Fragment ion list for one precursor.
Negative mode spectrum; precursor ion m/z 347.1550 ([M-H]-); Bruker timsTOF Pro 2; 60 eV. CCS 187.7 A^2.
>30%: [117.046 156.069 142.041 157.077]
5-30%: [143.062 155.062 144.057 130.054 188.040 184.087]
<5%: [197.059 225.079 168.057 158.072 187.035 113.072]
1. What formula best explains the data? C17H24N4O2S
2. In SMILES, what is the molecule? CSCCC(NC(=O)C1COCCN1C)c1nc2ccccc2[nH]1
